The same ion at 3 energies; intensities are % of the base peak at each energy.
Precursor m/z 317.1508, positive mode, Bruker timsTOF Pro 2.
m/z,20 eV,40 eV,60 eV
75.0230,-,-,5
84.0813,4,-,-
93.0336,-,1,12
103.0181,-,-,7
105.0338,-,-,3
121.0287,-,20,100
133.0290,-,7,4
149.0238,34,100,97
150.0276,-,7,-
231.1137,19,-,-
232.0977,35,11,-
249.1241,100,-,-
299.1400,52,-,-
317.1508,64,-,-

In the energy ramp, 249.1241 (C13H17N2O3+) starts as the base peak and 121.0287 (C7H5O2+) ends as it.
Ionization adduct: [M+H]+
Determine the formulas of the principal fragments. 299.1400 C17H19N2O3+; 249.1241 C13H17N2O3+; 232.0977 C13H14NO3+; 231.1137 C13H15N2O2+; 149.0238 C8H5O3+; 121.0287 C7H5O2+; 93.0336 C6H5O+
What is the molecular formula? C17H20N2O4
Assigned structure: O=C(O)c1cccc(C(=O)N2CCC(NC(=O)C3CC3)CC2)c1
